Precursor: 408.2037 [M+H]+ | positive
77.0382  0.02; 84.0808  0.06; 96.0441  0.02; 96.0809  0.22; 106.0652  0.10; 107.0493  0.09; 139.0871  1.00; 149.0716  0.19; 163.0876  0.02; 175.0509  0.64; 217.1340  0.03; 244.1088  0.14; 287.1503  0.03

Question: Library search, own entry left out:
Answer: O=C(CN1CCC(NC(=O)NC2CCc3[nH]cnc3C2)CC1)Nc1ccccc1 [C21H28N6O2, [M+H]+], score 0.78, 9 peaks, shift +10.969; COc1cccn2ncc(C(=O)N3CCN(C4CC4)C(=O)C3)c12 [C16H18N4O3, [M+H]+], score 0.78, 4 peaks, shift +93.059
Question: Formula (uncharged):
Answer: C22H25N5O3
Question: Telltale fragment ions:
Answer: 84.0808 = tetrahydropyridinium (piperidine type); 77.0382 = phenyl
Question: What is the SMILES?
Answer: c1(NC(=O)CN2CCC(Nc3nc(-c4cccc(OC)c4)no3)CC2)ccccc1
Question: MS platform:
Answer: Bruker timsTOF Pro 2
Question: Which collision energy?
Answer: 40 eV
Question: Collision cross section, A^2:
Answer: 195.2
